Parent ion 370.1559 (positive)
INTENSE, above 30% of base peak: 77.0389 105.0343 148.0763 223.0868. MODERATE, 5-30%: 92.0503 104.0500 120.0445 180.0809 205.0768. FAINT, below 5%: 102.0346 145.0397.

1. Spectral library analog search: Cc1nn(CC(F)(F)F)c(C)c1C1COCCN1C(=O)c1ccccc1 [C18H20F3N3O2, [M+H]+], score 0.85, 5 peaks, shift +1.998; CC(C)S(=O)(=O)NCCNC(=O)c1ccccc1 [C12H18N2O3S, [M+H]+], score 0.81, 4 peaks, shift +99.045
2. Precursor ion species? [M+H-H2O]+
3. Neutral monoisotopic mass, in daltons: 387.1583
4. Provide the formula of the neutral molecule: C23H21N3O3
5. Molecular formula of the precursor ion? C23H20N3O2+
6. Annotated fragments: 223.0868 C14H11N2O+, 205.0768 C14H9N2+, 180.0809 C13H10N+, 148.0763 C9H10NO+, 120.0445 C7H6NO+, 105.0343 C7H5O+, 104.0500 C7H6N+, 77.0389 C6H5+
7. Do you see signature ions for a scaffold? 105.0343 = benzoyl; 77.0389 = phenyl
8. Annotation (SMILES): O=C(NCCNC(=O)c1ccccc1NC(=O)c1ccccc1)c1ccccc1
9. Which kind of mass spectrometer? Bruker timsTOF Pro 2
10. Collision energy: 60 eV
11. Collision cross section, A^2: 181.2
